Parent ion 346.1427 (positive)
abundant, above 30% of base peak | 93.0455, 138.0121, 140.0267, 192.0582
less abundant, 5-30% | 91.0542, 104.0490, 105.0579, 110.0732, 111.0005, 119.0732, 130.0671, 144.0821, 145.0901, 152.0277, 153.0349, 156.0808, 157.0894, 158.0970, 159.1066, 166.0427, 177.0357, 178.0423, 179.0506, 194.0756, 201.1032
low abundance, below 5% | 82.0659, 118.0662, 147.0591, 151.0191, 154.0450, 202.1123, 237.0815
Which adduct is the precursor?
[M+H]+
Formulas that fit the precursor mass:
C17H20ClN5O (-0.6 ppm), C12H17F2N7O3 (-1.9 ppm), C20H18F3NO (+4.0 ppm), C14H20FN3O6 (+5.2 ppm), C10H25ClN5O4P (+6.2 ppm); 63 CHNOPSFCl formulas within 10 ppm
Neutral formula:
C17H20ClN5O
double_bond_equivalents:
10
2D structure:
O=C(NCc1cnccn1)NCC1CCN(c2ccc(Cl)cc2)C1
Identify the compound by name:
3-{[1-(4-chlorophenyl)pyrrolidin-3-yl]methyl}-1-[(pyrazin-2-yl)methyl]urea
Which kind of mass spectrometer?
Bruker timsTOF Pro 2
CE:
60 eV
Collision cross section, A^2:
180.2
